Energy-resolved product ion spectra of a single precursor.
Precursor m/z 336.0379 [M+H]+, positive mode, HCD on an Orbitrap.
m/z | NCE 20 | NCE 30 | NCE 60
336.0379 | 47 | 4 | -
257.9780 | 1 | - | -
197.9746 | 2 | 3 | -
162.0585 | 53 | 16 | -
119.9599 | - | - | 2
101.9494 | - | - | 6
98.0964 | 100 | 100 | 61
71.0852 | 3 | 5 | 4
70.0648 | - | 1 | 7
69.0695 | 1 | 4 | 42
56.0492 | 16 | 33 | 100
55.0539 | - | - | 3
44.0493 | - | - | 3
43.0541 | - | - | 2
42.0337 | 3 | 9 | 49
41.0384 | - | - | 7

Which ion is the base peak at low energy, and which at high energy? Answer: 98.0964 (C6H12N+) and 56.0492 (C3H6N+), respectively.
Question: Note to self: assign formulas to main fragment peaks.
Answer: 162.0585 C6H12NO2S+; 98.0964 C6H12N+; 69.0695 C5H9+; 56.0492 C3H6N+; 42.0337 C2H4N+
Question: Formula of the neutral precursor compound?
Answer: C11H18BrN3O2S
Question: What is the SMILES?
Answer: Cc1nn(S(=O)(=O)N2CCC(C)CC2)c(C)c1Br
